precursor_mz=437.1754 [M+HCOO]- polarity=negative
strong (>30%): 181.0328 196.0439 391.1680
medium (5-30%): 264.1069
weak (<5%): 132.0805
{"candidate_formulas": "C20H28N2O4S (+0.6 ppm), C10H30Cl2N10S (+4.9 ppm), C10H27ClF2N10S (-6.5 ppm), C15H26ClFN6O3 (+8.4 ppm); 104 CHNOPSFCl formulas within 10 ppm", "formula": "C20H28N2O4S", "precursor_ion": "C21H29N2O6S-", "smiles": "O=C(NCC1CCOC1)C1CCN(S(=O)(=O)c2ccc3c(c2)CCC3)CC1", "instrument": "Bruker timsTOF Pro 2", "collision_energy": "40 eV", "ccs": "201.4"}
